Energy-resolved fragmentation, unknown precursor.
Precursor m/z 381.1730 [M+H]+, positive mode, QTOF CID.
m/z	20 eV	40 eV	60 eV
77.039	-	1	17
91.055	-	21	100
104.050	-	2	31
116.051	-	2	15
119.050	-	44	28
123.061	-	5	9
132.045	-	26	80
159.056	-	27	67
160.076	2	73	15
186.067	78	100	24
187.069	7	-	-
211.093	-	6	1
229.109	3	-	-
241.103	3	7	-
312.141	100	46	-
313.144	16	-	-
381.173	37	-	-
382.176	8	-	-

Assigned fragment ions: 312.141 C19H19FNO2+, 186.067 C10H8N3O+, 160.076 C10H10NO+, 119.050 C8H7O+. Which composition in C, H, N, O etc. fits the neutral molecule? C21H21FN4O2. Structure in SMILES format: Cc1cc(C2CN(C(=O)c3ccccc3Cn3cncn3)CCO2)ccc1F.
